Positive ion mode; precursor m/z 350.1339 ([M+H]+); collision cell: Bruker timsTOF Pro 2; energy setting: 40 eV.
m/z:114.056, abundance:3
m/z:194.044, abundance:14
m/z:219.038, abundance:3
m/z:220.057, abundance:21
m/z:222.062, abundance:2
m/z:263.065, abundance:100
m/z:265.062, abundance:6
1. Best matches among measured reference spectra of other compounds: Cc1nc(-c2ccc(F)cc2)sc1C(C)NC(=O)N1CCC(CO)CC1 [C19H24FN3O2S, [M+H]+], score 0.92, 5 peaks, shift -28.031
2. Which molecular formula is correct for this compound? C17H20FN3O2S
3. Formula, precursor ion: C17H21FN3O2S+
4. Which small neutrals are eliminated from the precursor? C4H9NO (morpholine) to 263.065
5. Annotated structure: Cc1nc(-c2ccc(F)cc2)sc1C(C)NC(=O)N1CCOCC1
